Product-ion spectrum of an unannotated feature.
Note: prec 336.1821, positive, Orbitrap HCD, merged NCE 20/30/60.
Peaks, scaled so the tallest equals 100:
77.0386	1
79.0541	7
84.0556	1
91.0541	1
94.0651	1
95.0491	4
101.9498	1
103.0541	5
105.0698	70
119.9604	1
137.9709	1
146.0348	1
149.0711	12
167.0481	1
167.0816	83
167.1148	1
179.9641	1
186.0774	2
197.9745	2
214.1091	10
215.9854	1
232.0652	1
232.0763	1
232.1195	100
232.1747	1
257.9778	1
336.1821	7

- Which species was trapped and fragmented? [M+H]+
- Formula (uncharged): C19H21N5O
- Resolved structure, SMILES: CC(c1ccccc1)n1ccc(NC(=O)c2n[nH]c3c2CCCC3)n1
